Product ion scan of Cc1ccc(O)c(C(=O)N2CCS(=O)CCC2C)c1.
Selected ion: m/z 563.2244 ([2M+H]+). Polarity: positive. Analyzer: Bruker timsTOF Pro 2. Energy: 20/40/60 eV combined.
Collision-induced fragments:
(87.027, 5) (130.069, 9) (135.045, 19) (148.080, 100) (282.117, 77)
Collision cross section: 221.8
